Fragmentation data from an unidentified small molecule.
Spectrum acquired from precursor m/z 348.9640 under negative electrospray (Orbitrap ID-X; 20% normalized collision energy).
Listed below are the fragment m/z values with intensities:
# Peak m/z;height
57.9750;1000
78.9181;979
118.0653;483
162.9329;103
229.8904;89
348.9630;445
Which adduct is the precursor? [M-H]-. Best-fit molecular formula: C14H11BrN2O2S. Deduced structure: o1c(Br)ccc1C(=O)NC(=S)N1CCc2ccccc21.
